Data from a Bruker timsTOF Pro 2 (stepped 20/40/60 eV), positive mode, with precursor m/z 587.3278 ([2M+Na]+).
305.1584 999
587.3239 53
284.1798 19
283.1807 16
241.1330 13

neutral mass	282.1692
formula	C13H22N4O3
fragments	305.1584 C13H22N4NaO3+
